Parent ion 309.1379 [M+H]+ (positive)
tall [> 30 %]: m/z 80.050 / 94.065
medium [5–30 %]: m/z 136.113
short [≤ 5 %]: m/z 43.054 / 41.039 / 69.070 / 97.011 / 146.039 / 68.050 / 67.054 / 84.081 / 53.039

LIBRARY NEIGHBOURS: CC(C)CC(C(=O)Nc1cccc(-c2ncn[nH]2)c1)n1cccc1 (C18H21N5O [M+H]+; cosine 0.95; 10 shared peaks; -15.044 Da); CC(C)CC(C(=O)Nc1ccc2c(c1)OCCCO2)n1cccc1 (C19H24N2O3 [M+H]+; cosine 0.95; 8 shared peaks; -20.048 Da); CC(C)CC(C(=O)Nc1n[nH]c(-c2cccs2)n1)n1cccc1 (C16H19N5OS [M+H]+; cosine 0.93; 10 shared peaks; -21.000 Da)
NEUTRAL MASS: 308.1307
FORMULA: C14H20N4O2S
FRAGMENTS: 136.113 C9H14N+, 94.065 C6H8N+, 80.050 C5H6N+
SMILES: COCc1nnc(NC(=O)C(CC(C)C)n2cccc2)s1
INSTRUMENT: Orbitrap ID-X
COLLISION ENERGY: 60% (normalized)
